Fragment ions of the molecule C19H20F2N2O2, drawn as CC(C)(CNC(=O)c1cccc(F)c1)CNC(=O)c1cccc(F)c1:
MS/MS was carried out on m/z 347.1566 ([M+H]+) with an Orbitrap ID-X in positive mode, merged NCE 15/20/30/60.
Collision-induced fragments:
**+++ above 30% of base peak** 123.024 [C7H4FO+], 208.113 [C12H15FNO+], 347.156 [C19H21F2N2O2+]
**++ 5-30%** 86.096 [C5H12N+], 113.039, 207.129 [C12H16FN2+]
**+ below 5%** 69.070 [C5H9+], 140.050 [C7H7FNO+]
